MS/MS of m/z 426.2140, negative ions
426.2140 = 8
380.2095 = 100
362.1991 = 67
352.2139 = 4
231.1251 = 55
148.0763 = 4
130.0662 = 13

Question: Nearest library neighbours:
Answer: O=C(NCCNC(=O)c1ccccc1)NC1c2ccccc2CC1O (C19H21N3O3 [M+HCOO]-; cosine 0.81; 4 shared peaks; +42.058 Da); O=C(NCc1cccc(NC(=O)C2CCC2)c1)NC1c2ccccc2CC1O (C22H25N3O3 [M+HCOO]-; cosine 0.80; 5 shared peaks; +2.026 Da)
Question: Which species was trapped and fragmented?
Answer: [M+HCOO]-
Question: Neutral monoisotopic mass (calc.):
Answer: 381.2165
Question: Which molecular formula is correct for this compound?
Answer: C21H27N5O2
Question: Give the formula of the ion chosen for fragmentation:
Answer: C22H28N5O4-
Question: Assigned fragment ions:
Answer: 380.2095 C21H26N5O2-; 362.1991 C21H24N5O-; 231.1251 C12H15N4O-
Question: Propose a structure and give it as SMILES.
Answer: CN1CCN(c2ncccc2CNC(=O)NC2c3ccccc3CC2O)CC1
Question: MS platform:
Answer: Bruker timsTOF Pro 2
Question: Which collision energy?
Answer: 20 eV
Question: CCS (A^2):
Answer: 209.0
